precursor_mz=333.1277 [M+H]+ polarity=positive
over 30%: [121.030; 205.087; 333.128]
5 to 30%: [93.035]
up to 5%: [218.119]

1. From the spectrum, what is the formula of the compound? C17H20N2O3S
2. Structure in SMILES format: Cc1csc(N(C)C(=O)c2ccc(OC3CCOCC3)cc2)n1
3. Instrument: Bruker timsTOF Pro 2
4. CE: 20/40/60 eV combined
5. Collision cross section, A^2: 185.6
